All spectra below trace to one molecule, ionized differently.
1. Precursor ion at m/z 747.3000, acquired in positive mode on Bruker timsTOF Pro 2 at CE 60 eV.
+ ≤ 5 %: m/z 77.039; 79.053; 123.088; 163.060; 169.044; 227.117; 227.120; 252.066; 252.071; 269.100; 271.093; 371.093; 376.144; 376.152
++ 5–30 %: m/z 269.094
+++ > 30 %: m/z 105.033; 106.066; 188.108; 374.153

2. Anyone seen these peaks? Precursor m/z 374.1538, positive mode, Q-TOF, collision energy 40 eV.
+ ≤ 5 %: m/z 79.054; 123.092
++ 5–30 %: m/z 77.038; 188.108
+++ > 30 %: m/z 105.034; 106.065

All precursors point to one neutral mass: 373.1464 from 747.3000 as [2M+H]+; 373.1465 from 374.1538 as [M+H]+.
Formula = C19H23N3O3S
Fragments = from the [2M+H]+ precursor, 374.153 C19H24N3O3S+, 188.108 C12H14NO+, 106.066 C7H8N+, 105.033 C7H5O+, 77.039 C6H5+
Smiles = Cc1ccc(CNS(=O)(=O)C2CCCN(C(=O)c3ccccc3)C2)cn1
